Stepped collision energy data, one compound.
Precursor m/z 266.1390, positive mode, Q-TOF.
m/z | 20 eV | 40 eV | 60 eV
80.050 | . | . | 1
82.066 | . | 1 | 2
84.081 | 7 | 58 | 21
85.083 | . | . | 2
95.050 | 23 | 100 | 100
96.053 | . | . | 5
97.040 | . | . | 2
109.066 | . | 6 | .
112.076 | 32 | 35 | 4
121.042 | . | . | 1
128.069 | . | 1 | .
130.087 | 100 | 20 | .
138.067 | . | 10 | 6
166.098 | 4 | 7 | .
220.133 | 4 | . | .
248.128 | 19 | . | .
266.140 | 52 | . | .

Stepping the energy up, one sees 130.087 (C6H12NO2+) lose its lead to 95.050 (C6H7O+).
Question: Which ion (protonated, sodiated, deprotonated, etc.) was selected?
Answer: [M+H]+
Question: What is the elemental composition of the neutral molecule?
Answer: C14H19NO4
Question: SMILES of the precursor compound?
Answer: Cc1ccc(CCC(=O)N2CCCC(C(=O)O)C2)o1
